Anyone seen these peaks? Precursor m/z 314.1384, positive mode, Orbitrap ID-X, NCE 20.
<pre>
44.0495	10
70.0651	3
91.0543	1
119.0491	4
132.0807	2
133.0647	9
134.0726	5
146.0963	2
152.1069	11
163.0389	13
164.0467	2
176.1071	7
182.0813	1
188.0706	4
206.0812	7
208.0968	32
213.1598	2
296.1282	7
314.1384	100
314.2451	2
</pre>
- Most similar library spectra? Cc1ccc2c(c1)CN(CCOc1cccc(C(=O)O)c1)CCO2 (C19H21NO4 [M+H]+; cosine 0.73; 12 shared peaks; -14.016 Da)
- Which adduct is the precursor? [M+H]+
- Formula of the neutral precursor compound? C18H19NO4
- Formula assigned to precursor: C18H20NO4+
- Major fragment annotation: 208.0968 C11H14NO3+; 163.0389 C9H7O3+; 152.1069 C9H14NO+; 133.0647 C9H9O+; 44.0495 C2H6N+
- Identify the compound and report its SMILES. O=C(O)c1cccc(OCCN2CCOc3ccccc3C2)c1
